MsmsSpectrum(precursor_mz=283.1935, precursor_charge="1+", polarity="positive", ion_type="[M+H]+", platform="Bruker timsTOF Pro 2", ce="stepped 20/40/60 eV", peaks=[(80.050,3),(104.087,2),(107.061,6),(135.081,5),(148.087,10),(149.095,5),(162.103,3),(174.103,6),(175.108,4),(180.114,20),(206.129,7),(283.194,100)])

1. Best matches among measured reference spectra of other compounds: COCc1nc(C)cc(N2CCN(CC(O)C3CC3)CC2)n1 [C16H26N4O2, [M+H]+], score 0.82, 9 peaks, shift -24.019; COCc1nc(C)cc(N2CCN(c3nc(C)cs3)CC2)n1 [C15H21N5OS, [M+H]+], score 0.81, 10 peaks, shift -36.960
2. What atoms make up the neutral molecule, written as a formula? C14H23FN4O
3. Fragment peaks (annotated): 206.129 C11H16N3O+; 180.114 C9H14N3O+; 148.087 C8H10N3+
4. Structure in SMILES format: COCc1nc(C)cc(N2CCN(CCCF)CC2)n1
